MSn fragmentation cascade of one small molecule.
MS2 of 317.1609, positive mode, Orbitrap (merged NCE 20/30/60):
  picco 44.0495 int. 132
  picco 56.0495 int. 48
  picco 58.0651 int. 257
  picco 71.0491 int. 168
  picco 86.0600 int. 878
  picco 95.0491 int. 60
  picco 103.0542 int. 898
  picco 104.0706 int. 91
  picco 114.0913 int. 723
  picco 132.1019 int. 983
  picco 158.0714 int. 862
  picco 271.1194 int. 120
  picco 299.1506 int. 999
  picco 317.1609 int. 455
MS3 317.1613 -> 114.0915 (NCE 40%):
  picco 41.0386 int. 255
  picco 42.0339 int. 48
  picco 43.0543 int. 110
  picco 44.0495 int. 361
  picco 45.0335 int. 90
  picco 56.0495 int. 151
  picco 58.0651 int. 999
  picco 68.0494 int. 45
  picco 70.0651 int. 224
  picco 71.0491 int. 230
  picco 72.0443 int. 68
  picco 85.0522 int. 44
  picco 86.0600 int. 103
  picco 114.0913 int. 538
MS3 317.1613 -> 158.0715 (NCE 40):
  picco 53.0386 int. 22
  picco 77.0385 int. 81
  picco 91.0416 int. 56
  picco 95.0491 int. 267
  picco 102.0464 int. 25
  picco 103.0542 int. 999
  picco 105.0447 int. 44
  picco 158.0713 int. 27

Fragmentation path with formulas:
C16H21N4O3+ -(C10H9N3O2)-> C6H12NO+
C16H21N4O3+ -(C7H13NO3)-> C9H8N3+
{"adduct": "[M+H]+", "formula": "C16H20N4O3", "smiles": "O=C(Cc1cnn(-c2ccccc2)n1)N1CCOCC1CCO"}
